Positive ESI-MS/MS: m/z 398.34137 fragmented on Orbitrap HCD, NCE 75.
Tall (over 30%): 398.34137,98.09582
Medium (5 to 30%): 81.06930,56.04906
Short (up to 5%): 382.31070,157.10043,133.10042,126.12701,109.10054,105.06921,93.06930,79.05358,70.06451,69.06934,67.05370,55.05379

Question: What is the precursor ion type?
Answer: [M+H]+
Question: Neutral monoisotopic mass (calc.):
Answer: 397.3345
Question: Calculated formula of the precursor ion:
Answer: C27H44NO+
Question: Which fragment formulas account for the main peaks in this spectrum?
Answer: 157.10043 C12H13+, 126.12701 C8H16N+, 98.09582 C6H12N+, 81.06930 C6H9+, 67.05370 C5H7+, 56.04906 C3H6N+, 55.05379 C4H7+
Question: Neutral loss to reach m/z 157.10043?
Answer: C15H31NO
Question: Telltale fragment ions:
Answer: 70.06451 = pyrrolinium (proline/pyrrolidine immonium)
Question: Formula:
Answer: C27H43NO
Question: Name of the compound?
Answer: Solanidine
Question: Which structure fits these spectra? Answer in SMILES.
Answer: CC1CCC2C(C)C3C(CC4C5CC=C6CC(O)CCC6(C)C5CCC43C)N2C1
Question: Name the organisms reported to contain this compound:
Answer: Solanum tuberosum, Veratrum taliense, Solanum chacoense, Fritillaria tortifolia and 15 more
